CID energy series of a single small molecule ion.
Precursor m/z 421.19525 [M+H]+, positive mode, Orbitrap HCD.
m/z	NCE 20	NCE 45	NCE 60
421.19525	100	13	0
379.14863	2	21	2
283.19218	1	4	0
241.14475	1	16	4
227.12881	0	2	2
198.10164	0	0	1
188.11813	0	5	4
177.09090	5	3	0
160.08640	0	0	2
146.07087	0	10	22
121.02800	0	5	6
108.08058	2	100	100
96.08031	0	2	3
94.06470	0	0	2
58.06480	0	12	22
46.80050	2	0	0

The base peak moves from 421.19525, C20H24F3N6O+, at the lowest energy to 108.08058, C7H10N+, at the highest.
What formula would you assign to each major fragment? 379.14863 C17H18F3N6O+; 241.14475 C14H17N4+; 146.07087 C8H8N3+; 108.08058 C7H10N+; 58.06480 C3H8N+
So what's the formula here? C20H23F3N6O
Enter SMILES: CC(C)n1c(N2CC3CN(Cc4nnc(C(F)(F)F)o4)CC3C2)nc2ccccc21
